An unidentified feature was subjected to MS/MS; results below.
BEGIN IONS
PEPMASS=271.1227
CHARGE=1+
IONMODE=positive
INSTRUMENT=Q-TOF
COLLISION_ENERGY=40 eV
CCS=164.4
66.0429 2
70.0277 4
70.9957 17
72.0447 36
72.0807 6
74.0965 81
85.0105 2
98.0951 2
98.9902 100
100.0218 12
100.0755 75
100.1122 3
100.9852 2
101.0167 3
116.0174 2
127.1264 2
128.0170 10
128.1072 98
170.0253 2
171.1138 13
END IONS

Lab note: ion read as [M+H]+, so M = 271.1227 - 1.0073 = 270.1154 Da.
10 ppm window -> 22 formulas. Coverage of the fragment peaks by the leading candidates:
C11H18N4O2S +1.4 ppm, 98%
C6H19ClN8S +4.6 ppm, 90%
C8H16F2N4O4 +5.4 ppm, 94%
The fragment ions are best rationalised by C11H18N4O2S (delta +1.4 ppm, RDBE 5).
How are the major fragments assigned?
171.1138 C8H15N2O2+, loss of C3H4N2S
128.1072 C7H14NO+, loss of C4H5N3OS
100.0755 C5H10NO+, loss of C6H9N3OS
74.0965 C4H12N+, loss of C7H7N3O2S
72.0807 C4H10N+, loss of C7H9N3O2S
72.0447 C3H6NO+, loss of C8H13N3OS
70.0277 C3H4NO+, loss of C8H15N3OS
Which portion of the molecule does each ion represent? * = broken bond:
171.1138 *C(=O)NCCC(=O)N(CC)CC
128.1072 *CCC(=O)N(CC)CC
100.0755 *C(=O)N(CC)CC
74.0965 *N(CC)CC
Taken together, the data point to O=C(CCNC(=O)c1snnc1C)N(CC)CC (C11H18N4O2S).
